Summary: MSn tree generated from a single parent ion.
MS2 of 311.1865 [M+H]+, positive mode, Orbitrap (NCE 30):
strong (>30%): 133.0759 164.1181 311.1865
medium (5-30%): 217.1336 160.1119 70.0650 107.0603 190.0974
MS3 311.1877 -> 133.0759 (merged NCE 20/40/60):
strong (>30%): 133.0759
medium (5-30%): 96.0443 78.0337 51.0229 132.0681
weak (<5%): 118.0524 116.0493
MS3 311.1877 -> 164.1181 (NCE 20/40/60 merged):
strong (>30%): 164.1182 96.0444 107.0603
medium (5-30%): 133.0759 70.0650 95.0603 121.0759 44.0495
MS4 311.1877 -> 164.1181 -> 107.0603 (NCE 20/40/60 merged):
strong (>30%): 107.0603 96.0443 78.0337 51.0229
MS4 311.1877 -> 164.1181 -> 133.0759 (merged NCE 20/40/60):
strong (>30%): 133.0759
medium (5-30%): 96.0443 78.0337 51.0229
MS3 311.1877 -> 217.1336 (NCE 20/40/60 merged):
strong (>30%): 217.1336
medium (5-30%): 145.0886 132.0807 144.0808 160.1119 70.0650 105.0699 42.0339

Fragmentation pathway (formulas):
C18H23N4O+ -(C10H14N2O)-> C8H9N2+
C18H23N4O+ -(C9H9NO)-> C9H14N3+ -(C3H7N)-> C6H7N2+
C18H23N4O+ -(C9H9NO)-> C9H14N3+ -(CH5N)-> C8H9N2+
C18H23N4O+ -(C5H6N2)-> C13H17N2O+
Question: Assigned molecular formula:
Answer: C18H22N4O
Question: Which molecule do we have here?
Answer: 1-(3,4-dimethylphenyl)-3-methyl-3-[1-(pyridin-2-yl)azetidin-3-yl]urea
Question: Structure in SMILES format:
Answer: Cc1ccc(NC(=O)N(C)C2CN(c3ccccn3)C2)cc1C
